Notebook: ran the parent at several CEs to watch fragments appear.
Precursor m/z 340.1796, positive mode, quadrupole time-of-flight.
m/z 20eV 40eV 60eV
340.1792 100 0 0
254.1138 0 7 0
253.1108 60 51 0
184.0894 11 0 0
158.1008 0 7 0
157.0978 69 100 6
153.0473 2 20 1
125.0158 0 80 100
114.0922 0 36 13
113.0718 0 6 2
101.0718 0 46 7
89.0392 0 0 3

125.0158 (C7H6Cl+) becomes the base peak at high energy, while 340.1792 (C17H27ClN3O2+) holds that role at low energy.
Question: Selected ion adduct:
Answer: [M+H]+
Question: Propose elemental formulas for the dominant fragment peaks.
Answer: 253.1108 C13H18ClN2O+, 184.0894 C10H15ClN+, 157.0978 C7H13N2O2+, 153.0473 C9H10Cl+, 125.0158 C7H6Cl+, 114.0922 C6H12NO+, 101.0718 C4H9N2O+
Question: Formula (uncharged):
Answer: C17H26ClN3O2
Question: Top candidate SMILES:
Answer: CC(Cc1ccc(Cl)cc1)N(C)C(=O)NCCN1CCOCC1
